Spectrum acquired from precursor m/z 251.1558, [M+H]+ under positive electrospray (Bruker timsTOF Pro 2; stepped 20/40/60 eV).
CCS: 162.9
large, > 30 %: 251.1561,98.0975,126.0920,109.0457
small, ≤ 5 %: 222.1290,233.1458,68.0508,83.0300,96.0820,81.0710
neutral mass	250.1481
fragments	233.1458 C14H18FN2+, 222.1290 C13H17FNO+, 126.0920 C7H12NO+, 109.0457 C7H6F+, 98.0975 C6H12N+, 68.0508 C4H6N+
formula	C14H19FN2O
rdbe	6
groups	amide; secondary amine; benzene ring; pyrrolidine; aryl fluoride
name	3-ethyl-N-[(4-fluorophenyl)methyl]pyrrolidine-3-carboxamide
smiles	CCC1(C(=O)NCc2ccc(F)cc2)CCNC1
